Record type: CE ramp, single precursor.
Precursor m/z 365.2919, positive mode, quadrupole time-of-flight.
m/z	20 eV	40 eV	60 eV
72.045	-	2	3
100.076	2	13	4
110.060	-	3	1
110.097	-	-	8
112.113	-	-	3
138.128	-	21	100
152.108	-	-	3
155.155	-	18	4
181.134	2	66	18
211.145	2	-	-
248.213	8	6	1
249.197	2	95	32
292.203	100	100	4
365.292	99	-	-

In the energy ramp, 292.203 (C16H26N3O2+) starts as the base peak and 138.128 (C9H16N+) ends as it.
- Which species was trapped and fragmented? [M+H]+
- Identify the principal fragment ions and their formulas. 292.203 C16H26N3O2+; 249.197 C15H25N2O+; 181.134 C10H17N2O+; 155.155 C9H19N2+; 138.128 C9H16N+; 100.076 C5H10NO+
- Deduce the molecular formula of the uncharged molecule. C20H36N4O2
- SMILES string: CCN(CC)C(=O)N1CCC(C(=O)N2CCC3(CCNCC3)CC2)CC1
